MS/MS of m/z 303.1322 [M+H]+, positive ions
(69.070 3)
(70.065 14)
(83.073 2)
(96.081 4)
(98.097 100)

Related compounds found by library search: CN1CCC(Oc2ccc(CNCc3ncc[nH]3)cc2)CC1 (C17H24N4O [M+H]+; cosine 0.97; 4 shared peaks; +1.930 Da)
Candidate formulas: C17H19FN2S (-1.2 ppm), C10H23ClN2O6 (+1.5 ppm), C14H17F3N2O2 (+2.4 ppm); 38 CHNOPSFCl formulas within 10 ppm
Best-fit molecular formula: C14H17F3N2O2
Key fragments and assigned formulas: 98.097 C6H12N+; 96.081 C6H10N+; 70.065 C4H8N+; 69.070 C5H9+
Structural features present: amide, tertiary amine, benzene ring, piperidine, trifluoromethyl
Chemical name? 2-(piperidin-1-yl)-N-[4-(trifluoromethoxy)phenyl]acetamide
Enter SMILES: O=C(CN1CCCCC1)Nc1ccc(OC(F)(F)F)cc1
Instrument: Bruker timsTOF Pro 2
CE: 60 eV
CCS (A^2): 170.4
